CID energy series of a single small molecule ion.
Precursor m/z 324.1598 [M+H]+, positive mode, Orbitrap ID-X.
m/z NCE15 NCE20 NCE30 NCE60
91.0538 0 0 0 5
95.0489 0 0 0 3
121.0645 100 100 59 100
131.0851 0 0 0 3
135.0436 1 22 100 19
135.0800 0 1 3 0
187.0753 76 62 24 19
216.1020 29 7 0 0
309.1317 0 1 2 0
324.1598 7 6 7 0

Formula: C20H21NO3. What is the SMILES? COc1ccc(CNC(=O)c2oc3c(C)c(C)ccc3c2C)cc1. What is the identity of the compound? N-(4-methoxybenzyl)-3,6,7-trimethyl-1-benzofuran-2-carboxamide.
